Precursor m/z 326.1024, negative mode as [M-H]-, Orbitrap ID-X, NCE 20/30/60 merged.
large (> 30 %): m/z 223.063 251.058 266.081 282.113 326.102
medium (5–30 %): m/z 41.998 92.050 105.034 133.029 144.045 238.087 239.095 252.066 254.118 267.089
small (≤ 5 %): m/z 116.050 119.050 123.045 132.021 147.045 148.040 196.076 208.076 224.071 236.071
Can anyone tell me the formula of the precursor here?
C18H16NO5-
Composition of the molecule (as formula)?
C18H17NO5
How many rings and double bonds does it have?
11
What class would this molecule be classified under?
Cinnamic acid amides
What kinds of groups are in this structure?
carboxylic acid, amide, methoxy, benzene ring
Can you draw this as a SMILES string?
COc1ccc(C=CC(=O)Nc2ccccc2C(=O)O)cc1OC
Which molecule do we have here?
tranilast
